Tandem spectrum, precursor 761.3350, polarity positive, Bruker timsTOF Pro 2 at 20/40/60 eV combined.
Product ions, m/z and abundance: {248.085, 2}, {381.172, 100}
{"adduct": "[2M+H]+", "formula": "C24H20N4O", "fragments": "381.172 C24H21N4O+", "rdbe": "17", "smiles": "O=C(Nc1ccc2c(c1)CCC2)c1cn(-c2ccccc2)nc1-c1cccnc1"}
